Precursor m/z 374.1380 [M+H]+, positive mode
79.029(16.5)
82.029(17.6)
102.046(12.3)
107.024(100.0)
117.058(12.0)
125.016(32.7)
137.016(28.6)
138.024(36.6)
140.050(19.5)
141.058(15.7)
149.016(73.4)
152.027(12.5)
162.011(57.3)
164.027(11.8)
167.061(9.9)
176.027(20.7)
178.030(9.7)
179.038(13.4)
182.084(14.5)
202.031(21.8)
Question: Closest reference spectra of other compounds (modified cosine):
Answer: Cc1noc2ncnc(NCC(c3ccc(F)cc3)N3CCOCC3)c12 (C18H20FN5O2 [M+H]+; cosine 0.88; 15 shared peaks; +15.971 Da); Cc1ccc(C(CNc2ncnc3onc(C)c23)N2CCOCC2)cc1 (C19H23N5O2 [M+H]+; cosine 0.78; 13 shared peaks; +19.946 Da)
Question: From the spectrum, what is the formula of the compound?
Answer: C18H20ClN5O2
Question: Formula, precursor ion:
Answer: C18H21ClN5O2+
Question: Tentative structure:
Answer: Cc1noc2ncnc(NCC(c3cccc(Cl)c3)N3CCOCC3)c12
Question: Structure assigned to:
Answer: N-[2-(3-chlorophenyl)-2-(morpholin-4-yl)ethyl]-3-methyl-[1,2]oxazolo[5,4-d]pyrimidin-4-amine
Question: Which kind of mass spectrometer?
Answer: Bruker timsTOF Pro 2
Question: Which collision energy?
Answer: 60 eV
Question: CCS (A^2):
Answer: 188.0
